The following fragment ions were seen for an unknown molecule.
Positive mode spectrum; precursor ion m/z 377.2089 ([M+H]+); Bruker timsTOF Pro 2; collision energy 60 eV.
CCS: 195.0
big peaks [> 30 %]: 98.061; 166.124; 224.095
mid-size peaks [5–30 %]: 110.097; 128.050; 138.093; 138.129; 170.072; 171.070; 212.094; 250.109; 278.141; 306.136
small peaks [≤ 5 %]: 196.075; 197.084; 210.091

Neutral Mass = 376.2012
Precursor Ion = C21H25N6O+
Fragments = 224.095 C12H10N5+, 166.124 C10H16NO+, 98.061 C5H8NO+
Formula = C21H24N6O
Rdbe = 13
Groups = amide, aniline nitrogen, benzene ring, piperidine, pyrrolidine, pyrimidine
Smiles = c1(N2CCC(C(=O)N3CCCC3)CC2)cc(-c2ccccc2)nc2ncnn12
